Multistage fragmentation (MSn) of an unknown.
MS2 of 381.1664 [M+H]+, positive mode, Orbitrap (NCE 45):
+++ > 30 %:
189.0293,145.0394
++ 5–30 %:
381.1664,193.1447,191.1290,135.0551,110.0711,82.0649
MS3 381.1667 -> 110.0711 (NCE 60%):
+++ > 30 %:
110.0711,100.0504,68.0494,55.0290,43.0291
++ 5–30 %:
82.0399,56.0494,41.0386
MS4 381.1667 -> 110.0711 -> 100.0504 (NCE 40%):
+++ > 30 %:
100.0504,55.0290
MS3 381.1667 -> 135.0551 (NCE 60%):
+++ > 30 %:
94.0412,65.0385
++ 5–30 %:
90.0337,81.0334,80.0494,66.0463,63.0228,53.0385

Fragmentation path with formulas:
C19H21N6O3+ -(C14H13N3O3)-> C5H8N3+
C19H21N6O3+ -(C12H14N4O2)-> C7H7N2O+
1. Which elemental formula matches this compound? C19H20N6O3
2. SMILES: c1ccc(C(=O)N2CCC(c3nnc4n3CCC4)CC2)cc1-c1noc(=O)[nH]1
